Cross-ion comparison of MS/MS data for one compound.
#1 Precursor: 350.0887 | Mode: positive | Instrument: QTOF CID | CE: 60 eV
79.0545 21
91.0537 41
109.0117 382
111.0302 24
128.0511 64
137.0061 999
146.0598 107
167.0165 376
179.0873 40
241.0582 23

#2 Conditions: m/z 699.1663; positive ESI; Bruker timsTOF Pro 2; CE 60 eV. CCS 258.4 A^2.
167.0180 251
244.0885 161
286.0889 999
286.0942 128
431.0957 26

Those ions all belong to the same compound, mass 349.0814 from 350.0887 as [M+H]+, 349.0795 from 699.1663 as [2M+H]+.
Question: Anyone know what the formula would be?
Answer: C17H19NO3S2
Question: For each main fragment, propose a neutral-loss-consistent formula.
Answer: from the [M+H]+ precursor, 167.0165 C8H7O2S+; 146.0598 C9H8NO+; 137.0061 C7H5OS+; 128.0511 C9H6N+; 109.0117 C6H5S+
Question: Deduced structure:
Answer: Cc1c(CS(C)=O)cccc1NC(=O)c1cc2c(s1)CCOC2
